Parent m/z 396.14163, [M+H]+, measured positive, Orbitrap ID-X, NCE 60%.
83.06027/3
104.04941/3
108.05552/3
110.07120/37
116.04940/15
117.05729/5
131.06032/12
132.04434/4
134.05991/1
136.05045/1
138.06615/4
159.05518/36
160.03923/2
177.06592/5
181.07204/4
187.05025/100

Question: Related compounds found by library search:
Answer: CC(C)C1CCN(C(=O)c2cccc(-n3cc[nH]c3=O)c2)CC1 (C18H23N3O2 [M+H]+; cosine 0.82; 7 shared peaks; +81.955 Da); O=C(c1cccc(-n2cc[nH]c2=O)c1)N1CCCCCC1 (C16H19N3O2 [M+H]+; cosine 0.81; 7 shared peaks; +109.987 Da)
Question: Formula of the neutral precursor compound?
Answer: C18H17N7O4
Question: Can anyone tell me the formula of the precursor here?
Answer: C18H18N7O4+
Question: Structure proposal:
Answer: Cn1ccnc1C1(CNC(=O)c2ccc(-n3cc[nH]c3=O)cc2)NC(=O)NC1=O
